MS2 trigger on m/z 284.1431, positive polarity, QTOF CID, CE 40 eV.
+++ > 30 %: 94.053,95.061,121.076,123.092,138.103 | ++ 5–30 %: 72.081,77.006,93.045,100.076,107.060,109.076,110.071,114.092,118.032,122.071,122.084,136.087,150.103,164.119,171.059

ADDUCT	[M+H]+
FORMULA	C13H21N3O2S
SMILES	CCn1cc(C2CS(=O)CCN2C(=O)C(C)C)cn1
NAME	3-(1-ethyl-1H-pyrazol-4-yl)-4-(2-methylpropanoyl)-1lambda4-thiomorpholin-1-one
